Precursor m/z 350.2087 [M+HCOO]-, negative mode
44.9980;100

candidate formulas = C17H27N3O2 (+0.6 ppm), C10H27N9S (-1.7 ppm), C14H28FN3O3 (-3.2 ppm); 5 CHNOPSFCl formulas within 5 ppm
formula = C17H27N3O2
smiles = O=C(NCC1=CCCCC1)NC1CCN(C(=O)C2CC2)CC1
name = 3-[(cyclohex-1-en-1-yl)methyl]-1-(1-cyclopropanecarbonylpiperidin-4-yl)urea
instrument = Orbitrap ID-X
collision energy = NCE 20%
